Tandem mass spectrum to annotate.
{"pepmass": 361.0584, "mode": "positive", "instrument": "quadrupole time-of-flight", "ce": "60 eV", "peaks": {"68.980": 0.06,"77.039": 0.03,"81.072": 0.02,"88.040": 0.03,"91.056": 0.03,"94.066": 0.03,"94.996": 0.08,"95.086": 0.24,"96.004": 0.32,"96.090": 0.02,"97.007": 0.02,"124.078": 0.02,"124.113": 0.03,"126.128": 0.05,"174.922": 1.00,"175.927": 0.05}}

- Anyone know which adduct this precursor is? [M+H]+
- If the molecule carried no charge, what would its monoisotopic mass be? 360.0507
- Calculated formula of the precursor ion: C14H22BrN2O2S+
- Fragment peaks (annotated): 174.922 C5H4BrS+, 126.128 C8H16N+, 96.004 C5H4S+, 95.086 C7H11+, 94.996 C5H3S+
- Can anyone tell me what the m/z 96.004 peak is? C5H4S+
- Precursor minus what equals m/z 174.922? C9H18N2O2
- Which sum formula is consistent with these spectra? C14H21BrN2O2S
- Rings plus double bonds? 5
- Predicted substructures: alcohol; urea; thiophene; aryl bromide
- What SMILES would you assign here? CN(CC1CCCCC1O)C(=O)NCc1ccc(Br)s1
- Which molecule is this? 3-[(5-bromothiophen-2-yl)methyl]-1-[(2-hydroxycyclohexyl)methyl]-1-methylurea
